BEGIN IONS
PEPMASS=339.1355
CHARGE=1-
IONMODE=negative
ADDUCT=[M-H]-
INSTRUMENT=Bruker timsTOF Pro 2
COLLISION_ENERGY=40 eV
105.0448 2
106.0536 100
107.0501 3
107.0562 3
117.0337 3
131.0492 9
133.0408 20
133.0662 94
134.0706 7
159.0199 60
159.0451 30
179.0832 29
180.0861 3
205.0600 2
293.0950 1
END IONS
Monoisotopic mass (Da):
340.1423
Formulas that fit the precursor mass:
C19H20N2O4 (+1.4 ppm), C11H21F5N2O4 (+1.8 ppm), C7H20F4N8OS (+3.2 ppm), C22H19F3 (-3.3 ppm); 64 CHNOPSFCl formulas within 10 ppm
Empirical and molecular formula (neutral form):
C19H20N2O4
What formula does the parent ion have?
C19H19N2O4-
Assigned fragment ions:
179.0832 C9H11N2O2-, 159.0451 C10H7O2-, 159.0199 C8H3N2O2-, 133.0662 C9H9O-, 133.0408 C7H5N2O-, 131.0492 C9H7O-, 107.0501 C7H7O-, 106.0536 C6H6N2-
Structure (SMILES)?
CCOC(=O)Nc1ccc(NC(=O)C2CCOc3ccccc32)cc1
What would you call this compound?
ethyl N-[4-(3,4-dihydro-2H-1-benzopyran-4-amido)phenyl]carbamate
